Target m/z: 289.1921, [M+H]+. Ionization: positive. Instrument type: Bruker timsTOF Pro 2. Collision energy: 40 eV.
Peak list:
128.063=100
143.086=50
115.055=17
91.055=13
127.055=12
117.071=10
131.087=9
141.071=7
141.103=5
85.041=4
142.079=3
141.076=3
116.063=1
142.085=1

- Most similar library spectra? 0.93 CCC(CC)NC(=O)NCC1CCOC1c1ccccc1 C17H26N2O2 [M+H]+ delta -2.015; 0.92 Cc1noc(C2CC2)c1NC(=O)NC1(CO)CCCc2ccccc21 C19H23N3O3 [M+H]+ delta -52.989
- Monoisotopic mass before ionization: 288.1838
- Write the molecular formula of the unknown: C17H24N2O2
- Can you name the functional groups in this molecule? urea, benzene ring
- SMILES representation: CC1CC1CNC(=O)NCC1CCOC1c1ccccc1
